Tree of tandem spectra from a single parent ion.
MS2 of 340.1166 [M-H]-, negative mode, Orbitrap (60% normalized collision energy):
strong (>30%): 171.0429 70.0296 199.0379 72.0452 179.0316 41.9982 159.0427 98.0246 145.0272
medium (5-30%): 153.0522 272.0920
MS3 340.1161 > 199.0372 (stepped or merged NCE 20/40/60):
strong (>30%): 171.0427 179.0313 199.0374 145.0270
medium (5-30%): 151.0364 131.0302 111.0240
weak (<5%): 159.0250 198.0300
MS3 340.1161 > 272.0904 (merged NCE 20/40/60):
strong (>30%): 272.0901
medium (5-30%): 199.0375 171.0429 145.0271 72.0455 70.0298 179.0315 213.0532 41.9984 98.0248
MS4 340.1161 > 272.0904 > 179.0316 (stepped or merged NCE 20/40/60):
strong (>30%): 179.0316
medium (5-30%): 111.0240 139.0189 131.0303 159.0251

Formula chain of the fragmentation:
C17H17F3NO3- -(C7H11NO2)-> C10H6F3O-
C17H17F3NO3- -(C4H4O)-> C13H13F3NO2- -(C3H8FNO)-> C10H5F2O-
Best-fit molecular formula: C17H18F3NO3
Putative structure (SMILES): CC(O)(CNC(=O)CCc1ccc(C(F)(F)F)cc1)c1ccco1
